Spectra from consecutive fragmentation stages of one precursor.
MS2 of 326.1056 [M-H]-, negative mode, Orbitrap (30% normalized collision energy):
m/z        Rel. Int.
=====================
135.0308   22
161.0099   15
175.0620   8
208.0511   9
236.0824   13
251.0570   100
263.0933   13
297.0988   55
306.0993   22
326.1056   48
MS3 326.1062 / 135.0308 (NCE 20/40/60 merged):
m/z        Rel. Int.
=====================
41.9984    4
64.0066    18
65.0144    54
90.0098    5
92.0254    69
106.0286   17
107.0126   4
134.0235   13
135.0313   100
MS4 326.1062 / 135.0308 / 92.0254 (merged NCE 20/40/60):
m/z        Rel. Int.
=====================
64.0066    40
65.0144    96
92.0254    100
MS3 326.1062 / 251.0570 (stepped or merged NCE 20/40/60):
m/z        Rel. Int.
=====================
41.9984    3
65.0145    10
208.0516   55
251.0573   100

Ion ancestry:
C16H13FN5O2-, minus C11H10FNO gives C5H3N4O-, minus CHNO gives C4H2N3-
C16H13FN5O2-, minus C3H6FN gives C13H7N4O2-
Q: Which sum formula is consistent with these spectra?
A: C16H14FN5O2
Q: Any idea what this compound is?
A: N-cyclopropyl-N-[(2-fluorophenyl)methyl]-7-oxo-1H,6H,7H-pyrazolo[4,3-d]pyrimidine-3-carboxamide
Q: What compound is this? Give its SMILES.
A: O=C(c1[nH]nc2c(=O)[nH]cnc12)N(Cc1ccccc1F)C1CC1
